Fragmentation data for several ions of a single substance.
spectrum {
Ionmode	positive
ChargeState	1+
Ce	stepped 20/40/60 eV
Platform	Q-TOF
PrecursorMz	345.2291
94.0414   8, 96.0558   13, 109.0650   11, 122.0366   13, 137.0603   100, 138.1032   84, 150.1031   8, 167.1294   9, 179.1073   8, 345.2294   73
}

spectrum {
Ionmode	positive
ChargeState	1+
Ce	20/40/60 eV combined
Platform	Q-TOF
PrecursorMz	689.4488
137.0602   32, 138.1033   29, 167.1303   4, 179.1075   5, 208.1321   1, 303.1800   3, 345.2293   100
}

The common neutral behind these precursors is 344.2218 from 345.2291 as [M+H]+, 344.2208 from 689.4488 as [2M+H]+.
FORMULA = C19H28N4O2
FRAGMENTS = from the [2M+H]+ precursor, 345.2293 C19H29N4O2+, 179.1075 C11H15O2+, 167.1303 C8H15N4+, 138.1033 C7H12N3+, 137.0602 C8H9O2+
SMILES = COc1cccc(CNCc2nnc3n2CCCCC3)c1OC(C)C
